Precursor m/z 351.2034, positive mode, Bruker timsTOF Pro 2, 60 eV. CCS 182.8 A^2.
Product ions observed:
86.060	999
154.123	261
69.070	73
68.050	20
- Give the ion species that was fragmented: [M+H]+
- Formula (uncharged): C17H26N4O4
- Write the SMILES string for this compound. Cc1noc(COC2CN(C(=O)C3COCCN3C3CCCC3)C2)n1
